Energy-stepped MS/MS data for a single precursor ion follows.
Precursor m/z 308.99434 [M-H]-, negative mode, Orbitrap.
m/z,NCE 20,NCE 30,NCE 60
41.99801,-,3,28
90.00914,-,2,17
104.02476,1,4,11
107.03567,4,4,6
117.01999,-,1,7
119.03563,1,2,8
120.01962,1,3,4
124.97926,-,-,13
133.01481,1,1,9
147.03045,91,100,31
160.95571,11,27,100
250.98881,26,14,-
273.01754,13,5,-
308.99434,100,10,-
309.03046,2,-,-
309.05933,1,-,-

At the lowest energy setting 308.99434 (C12H7Cl2N4O2-) is the base peak; at the highest, 160.95571 (C6H3Cl2O-) is.
Question: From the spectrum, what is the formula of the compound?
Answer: C12H8Cl2N4O2
Question: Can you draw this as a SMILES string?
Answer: N#Cc1cn[nH]c1NC(=O)COc1ccc(Cl)cc1Cl
